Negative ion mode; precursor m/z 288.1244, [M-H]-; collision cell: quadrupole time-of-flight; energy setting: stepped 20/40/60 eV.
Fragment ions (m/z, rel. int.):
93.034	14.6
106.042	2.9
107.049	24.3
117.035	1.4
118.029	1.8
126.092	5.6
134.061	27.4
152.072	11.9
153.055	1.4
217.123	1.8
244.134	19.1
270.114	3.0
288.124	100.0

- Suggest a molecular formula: C16H19NO4
- Give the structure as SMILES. O=C(O)C1CCCC(C(=O)NC2COc3ccccc32)C1
- State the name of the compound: 3-[(2,3-dihydro-1-benzofuran-3-yl)carbamoyl]cyclohexane-1-carboxylic acid
